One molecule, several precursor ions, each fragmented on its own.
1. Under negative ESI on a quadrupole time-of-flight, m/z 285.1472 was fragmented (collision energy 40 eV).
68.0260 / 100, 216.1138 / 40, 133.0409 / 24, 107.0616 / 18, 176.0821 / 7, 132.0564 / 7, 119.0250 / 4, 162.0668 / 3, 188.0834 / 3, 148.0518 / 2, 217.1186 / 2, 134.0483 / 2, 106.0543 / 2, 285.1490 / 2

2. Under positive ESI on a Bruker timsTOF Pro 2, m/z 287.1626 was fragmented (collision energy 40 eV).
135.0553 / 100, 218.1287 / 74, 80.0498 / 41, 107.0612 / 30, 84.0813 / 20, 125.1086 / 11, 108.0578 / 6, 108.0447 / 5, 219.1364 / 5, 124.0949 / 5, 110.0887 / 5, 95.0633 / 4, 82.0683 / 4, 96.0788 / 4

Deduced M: 286.1545 from 285.1472 as [M-H]-, 286.1553 from 287.1626 as [M+H]+.
Formula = C14H18N6O
Fragments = from the [M+H]+ precursor, 218.1287 C12H16N3O+; 135.0553 C7H7N2O+; 107.0612 C6H7N2+; 84.0813 C5H10N+; 80.0498 C5H6N+
Smiles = O=C(c1c[nH]nc1C1CC1)N1CCCC1Cn1ccnn1
Name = 1-{[(2S)-1-(3-cyclopropyl-1H-pyrazole-4-carbonyl)pyrrolidin-2-yl]methyl}-1H-1,2,3-triazole
